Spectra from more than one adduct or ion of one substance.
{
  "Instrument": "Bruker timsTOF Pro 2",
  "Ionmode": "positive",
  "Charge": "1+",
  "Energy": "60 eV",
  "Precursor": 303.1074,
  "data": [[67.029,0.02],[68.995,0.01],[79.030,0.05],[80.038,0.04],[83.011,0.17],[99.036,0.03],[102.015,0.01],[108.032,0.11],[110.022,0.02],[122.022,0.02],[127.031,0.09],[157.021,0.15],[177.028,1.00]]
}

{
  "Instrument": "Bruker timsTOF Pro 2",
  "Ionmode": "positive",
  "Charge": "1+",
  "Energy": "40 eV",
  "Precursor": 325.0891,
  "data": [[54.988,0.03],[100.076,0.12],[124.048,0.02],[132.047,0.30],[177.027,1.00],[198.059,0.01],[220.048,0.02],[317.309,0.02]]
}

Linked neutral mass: 302.1001 from 303.1074 as [M+H]+, 302.0999 from 325.0891 as [M+Na]+
Formula	C12H13F3N4O2
Fragments	from the [M+Na]+ precursor, 177.027 C6H4F3N2O+
Smiles	Cc1cc(CN(C)C(=O)c2ccn(CC(F)(F)F)n2)no1
